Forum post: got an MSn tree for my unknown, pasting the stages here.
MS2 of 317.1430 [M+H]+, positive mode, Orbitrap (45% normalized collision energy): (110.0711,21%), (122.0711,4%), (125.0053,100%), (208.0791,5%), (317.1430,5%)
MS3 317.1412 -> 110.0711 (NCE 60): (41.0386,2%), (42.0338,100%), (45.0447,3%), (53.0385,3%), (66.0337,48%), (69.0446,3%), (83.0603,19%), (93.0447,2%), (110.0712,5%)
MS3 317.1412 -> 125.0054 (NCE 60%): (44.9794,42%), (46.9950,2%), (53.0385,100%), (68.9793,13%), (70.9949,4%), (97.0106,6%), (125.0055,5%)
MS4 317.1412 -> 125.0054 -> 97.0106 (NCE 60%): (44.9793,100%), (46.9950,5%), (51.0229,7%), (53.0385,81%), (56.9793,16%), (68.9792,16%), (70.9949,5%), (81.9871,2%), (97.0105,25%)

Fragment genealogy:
C16H21N4OS+ -(C11H13NOS)-> C5H8N3+
C16H21N4OS+ -(C10H16N4)-> C6H5OS+ -(CO)-> C5H5S+
1. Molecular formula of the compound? C16H20N4OS
2. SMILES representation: Cc1csc(C(=O)N2CCC(Nc3cc(C)ncn3)CC2)c1
